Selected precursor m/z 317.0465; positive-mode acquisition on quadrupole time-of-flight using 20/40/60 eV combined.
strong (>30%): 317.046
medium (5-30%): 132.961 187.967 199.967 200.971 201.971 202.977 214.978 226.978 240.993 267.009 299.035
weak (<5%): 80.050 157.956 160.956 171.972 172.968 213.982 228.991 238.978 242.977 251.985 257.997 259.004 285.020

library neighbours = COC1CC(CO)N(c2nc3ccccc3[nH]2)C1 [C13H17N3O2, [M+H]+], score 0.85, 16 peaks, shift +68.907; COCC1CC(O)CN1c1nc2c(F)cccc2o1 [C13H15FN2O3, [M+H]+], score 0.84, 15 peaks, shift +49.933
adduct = [M+H]+
candidate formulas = C13H14Cl2N2O3 (+3.4 ppm), C11H10ClFN4O4 (+5.6 ppm), C10H10FN4O5P (+6.1 ppm), C7H12ClF2N6O2P (-7.5 ppm), C10H15Cl2F5O (-8.8 ppm); 86 CHNOPSFCl formulas within 10 ppm
formula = C13H14Cl2N2O3
smiles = COC1CC(CO)N(c2nc3cc(Cl)cc(Cl)c3o2)C1
